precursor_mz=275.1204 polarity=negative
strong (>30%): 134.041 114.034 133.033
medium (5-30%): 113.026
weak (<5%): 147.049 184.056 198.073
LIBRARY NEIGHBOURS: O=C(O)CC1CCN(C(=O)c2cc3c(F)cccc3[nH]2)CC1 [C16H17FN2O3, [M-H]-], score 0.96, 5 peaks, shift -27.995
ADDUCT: [M-H]-
NEUTRAL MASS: 276.1274
FORMULA: C15H17FN2O2
FRAGMENTS: 134.041 C8H5FN-, 133.033 C8H4FN-, 114.034 C8H4N-, 113.026 C8H3N-
SMILES: CN(C(=O)c1cc2c(F)cccc2[nH]1)C1CCCC1O
INSTRUMENT: Bruker timsTOF Pro 2
COLLISION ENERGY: 60 eV
CCS: 163.6
